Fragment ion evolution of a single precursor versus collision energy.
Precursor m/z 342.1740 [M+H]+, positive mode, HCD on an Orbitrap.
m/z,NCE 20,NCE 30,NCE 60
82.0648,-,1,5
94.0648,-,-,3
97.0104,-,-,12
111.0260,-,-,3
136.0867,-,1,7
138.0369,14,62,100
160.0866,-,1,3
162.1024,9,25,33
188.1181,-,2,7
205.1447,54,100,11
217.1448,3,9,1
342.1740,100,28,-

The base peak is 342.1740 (C18H24N5S+) when the collision energy is low and 138.0369 (C7H8NS+) when it is high.
{"fragments": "205.1447 C11H17N4+; 162.1024 C9H12N3+; 138.0369 C7H8NS+", "formula": "C18H23N5S", "smiles": "c1cc(N2CCN(Cc3nc4c(s3)CCC4)CC2)nnc1C1CC1"}
